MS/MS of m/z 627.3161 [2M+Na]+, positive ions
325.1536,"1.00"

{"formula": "C17H22N2O3", "instrument": "Bruker timsTOF Pro 2", "collision_energy": "20/40/60 eV combined", "ccs": "254.4"}
